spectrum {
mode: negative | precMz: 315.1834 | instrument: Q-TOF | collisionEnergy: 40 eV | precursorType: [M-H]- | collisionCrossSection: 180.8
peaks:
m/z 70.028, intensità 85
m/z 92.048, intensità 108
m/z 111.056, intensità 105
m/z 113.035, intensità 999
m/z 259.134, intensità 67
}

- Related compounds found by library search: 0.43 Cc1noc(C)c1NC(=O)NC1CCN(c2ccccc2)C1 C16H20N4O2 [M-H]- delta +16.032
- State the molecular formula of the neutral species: C17H24N4O2
- Major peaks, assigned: 111.056 C5H7N2O-
- Calculate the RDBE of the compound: 8
- Anyone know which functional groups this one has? aniline nitrogen, urea, benzene ring
- Best-matching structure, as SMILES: Cc1noc(C)c1NC(=O)NCC(Nc1ccccc1)C(C)C
